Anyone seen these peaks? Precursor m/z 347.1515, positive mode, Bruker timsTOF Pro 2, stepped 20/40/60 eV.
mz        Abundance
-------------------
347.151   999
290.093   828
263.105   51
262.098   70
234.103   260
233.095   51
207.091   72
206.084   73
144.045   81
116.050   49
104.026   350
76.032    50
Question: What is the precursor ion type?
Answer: [M+H]+
Question: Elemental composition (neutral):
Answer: C20H18N4O2
Question: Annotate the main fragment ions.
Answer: 290.093 C17H12N3O2+; 234.103 C15H12N3+; 207.091 C14H11N2+; 206.084 C14H10N2+; 144.045 C9H6NO+
Question: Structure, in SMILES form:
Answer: O=C(Nc1cccc(-n2ccnc2)c1)c1ccc(C(=O)NC2CC2)cc1
